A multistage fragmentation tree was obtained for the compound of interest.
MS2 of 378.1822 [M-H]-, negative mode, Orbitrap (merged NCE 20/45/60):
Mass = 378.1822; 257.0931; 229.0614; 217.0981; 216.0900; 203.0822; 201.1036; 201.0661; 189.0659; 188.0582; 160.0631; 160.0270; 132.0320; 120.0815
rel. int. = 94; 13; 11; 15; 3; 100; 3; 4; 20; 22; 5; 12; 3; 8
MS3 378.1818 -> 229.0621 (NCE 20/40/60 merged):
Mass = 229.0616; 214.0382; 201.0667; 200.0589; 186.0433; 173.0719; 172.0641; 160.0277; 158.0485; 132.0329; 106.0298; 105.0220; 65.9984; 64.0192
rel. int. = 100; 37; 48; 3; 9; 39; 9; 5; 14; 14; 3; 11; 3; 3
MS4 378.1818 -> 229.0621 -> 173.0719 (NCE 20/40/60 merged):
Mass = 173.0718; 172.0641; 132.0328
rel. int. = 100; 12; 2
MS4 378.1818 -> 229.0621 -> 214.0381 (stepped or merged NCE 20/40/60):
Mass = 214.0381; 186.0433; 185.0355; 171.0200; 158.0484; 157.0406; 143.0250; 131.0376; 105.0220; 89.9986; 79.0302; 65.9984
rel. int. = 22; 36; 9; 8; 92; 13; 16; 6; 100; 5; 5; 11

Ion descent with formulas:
C22H24N3O3- -(C10H15N)-> C12H9N2O3- -(C2O2)-> C10H9N2O-
C22H24N3O3- -(C10H15N)-> C12H9N2O3- -(CH3)-> C11H6N2O3-
Q: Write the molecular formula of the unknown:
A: C22H25N3O3
Q: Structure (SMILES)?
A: CCc1ccc(NC(=O)Cn2c(C(C)C)nc3cc4c(cc32)OCCO4)cc1
